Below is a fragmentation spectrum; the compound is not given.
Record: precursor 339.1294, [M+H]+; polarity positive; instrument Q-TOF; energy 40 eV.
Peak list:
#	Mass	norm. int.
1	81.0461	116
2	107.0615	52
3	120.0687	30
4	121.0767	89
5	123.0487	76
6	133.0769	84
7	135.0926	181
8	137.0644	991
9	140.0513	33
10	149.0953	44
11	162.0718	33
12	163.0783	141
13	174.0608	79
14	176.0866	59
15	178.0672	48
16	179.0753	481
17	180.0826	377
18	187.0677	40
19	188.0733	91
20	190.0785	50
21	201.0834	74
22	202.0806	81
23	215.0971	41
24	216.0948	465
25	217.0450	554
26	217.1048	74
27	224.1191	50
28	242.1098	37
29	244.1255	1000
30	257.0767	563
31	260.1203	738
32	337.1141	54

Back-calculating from [M+H]+, 339.1294 - 1.0073 yields a neutral mass of 338.1221 Da.
Of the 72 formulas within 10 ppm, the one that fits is C15H19FN4O2S (+2.5 ppm, RDBE 8).
Main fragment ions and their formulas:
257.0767 C11H14FN2O2S+, loss of C4H6N2
244.1255 C14H15FN3+, loss of CH5NO2S
242.1098 C14H13FN3+, loss of CH7NO2S
217.0450 C8H10FN2O2S+, loss of C7H10N2
216.0948 C12H11FN3+, loss of C3H9NO2S
201.0834 C12H10FN2+, loss of C3H10N2O2S
187.0677 C11H8FN2+, loss of C4H12N2O2S
176.0866 C11H11FN+, loss of C4H9N3O2S
162.0718 C10H9FN+, loss of C5H11N3O2S
Cleavage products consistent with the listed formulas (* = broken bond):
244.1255 *c1ccc(N2CCCC(c3ccn[nH]3)C2)c(F)c1
242.1098 *c1ccc(N2CCCC(c3ccn[nH]3)C2)c(F)c1
176.0866 *c1ccc(N2CCCC(*)C2)c(F)c1
Identified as CNS(=O)(=O)c1ccc(N2CCCC(c3ccn[nH]3)C2)c(F)c1 (molecular formula C15H19FN4O2S).
